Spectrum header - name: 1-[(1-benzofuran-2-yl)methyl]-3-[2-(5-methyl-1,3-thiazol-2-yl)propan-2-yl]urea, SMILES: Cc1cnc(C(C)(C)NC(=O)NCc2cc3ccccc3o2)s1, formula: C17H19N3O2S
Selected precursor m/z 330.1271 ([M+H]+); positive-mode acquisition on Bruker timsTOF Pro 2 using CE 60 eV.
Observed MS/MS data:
73.011: 19
100.022: 17 = C4H6NS+
112.022: 6
131.050: 10 = C9H7O+
140.053: 100 = C7H10NS+
